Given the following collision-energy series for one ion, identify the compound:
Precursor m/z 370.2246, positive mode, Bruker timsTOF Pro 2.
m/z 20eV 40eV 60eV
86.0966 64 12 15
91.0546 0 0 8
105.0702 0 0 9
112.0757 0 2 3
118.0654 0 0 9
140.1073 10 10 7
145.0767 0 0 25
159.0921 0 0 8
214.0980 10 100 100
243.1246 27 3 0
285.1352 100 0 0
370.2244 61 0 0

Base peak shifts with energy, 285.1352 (C15H17N4O2+) first, then 214.0980 (C12H12N3O+) at the top of the ramp.
Q: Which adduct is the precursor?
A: [M+H]+
Q: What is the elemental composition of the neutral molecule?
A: C20H27N5O2
Q: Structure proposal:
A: Cc1ccc(-n2nc(C)c(C(=O)NCCC(=O)N3CCCCC3)n2)c(C)c1
Q: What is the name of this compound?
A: 2-(2,4-dimethylphenyl)-5-methyl-N-[3-oxo-3-(piperidin-1-yl)propyl]-2H-1,2,3-triazole-4-carboxamide
